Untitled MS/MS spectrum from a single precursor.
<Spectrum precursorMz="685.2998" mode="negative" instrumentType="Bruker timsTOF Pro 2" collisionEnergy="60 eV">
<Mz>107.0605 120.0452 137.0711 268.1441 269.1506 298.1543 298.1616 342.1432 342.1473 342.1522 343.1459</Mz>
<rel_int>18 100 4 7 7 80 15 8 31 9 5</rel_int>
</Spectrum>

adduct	[2M-H]-
neutral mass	343.1532
precursor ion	C36H41N6O8-
fragments	342.1473 C18H20N3O4-; 298.1543 C17H20N3O2-; 120.0452 C7H6NO-
formula	C18H21N3O4
smiles	CCn1nccc1C1OCCC1CNC(=O)c1cccc(C(=O)O)c1
name	3-({[(2R,3S)-2-(1-ethyl-1H-pyrazol-5-yl)oxolan-3-yl]methyl}carbamoyl)benzoic acid
